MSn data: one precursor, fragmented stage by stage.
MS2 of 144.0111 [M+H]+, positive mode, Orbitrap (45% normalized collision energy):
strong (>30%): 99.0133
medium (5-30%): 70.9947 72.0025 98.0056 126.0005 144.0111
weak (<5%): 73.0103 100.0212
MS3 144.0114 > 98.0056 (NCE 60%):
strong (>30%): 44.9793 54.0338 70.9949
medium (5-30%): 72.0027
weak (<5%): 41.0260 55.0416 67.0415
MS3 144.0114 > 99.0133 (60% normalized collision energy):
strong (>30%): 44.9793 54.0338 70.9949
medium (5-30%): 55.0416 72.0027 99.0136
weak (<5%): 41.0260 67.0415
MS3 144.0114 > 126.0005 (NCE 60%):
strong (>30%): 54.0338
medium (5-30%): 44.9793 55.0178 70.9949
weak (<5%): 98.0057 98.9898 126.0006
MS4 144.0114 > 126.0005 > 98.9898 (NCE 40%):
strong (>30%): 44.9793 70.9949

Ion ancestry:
C5H6NO2S+ -(CH2O2)-> C4H4NS+
C5H6NO2S+ -(CHO2)-> C4H5NS+
C5H6NO2S+ -(H2O)-> C5H4NOS+ -(CHN)-> C4H3OS+
{"formula": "C5H5NO2S", "smiles": "O=C(O)Cc1cncs1", "name": "2-(Thiazol-5-yl)acetic acid"}
